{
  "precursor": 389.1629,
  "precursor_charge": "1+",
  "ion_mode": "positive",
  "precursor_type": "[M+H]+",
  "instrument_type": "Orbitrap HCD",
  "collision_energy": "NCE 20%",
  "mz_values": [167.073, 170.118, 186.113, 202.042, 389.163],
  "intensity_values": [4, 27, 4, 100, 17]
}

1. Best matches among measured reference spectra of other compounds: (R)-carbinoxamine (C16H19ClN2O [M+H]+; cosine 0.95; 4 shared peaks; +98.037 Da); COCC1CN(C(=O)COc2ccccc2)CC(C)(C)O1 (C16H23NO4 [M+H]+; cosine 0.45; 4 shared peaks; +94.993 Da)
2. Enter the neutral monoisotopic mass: 388.1554
3. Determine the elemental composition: C21H25ClN2O3
4. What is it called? Bepotastine
5. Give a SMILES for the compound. O=C(O)CCCN1CCC(OC(c2ccc(Cl)cc2)c2ccccn2)CC1
